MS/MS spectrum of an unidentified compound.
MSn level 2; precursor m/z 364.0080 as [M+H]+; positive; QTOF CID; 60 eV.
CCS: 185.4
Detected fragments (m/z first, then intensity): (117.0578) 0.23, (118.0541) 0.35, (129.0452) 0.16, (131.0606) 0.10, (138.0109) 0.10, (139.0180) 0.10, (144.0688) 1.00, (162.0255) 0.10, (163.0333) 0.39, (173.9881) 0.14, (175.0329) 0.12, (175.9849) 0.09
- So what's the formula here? C16H11Cl2N3OS
- What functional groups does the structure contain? amide; thioether; benzene ring; pyrimidine; aryl chloride
- Compound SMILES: O=C(CSc1ncnc2ccccc12)Nc1ccc(Cl)cc1Cl
